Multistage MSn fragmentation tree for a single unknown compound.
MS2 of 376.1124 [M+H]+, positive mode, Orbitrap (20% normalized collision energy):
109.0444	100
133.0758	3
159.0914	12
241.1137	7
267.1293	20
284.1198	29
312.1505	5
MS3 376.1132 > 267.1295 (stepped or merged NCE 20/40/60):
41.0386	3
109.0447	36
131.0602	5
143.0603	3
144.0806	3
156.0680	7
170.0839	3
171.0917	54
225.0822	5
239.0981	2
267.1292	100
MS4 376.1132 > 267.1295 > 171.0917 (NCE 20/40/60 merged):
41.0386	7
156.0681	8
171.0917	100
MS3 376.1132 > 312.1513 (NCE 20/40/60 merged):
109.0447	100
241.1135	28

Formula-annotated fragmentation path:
C18H19FN3O3S+ -(O2S)-> C18H19FN3O+
formula	C18H18FN3O3S
smiles	O=C(CN1c2ccccc2N(C2CC2)S1(=O)=O)NCc1ccc(F)cc1
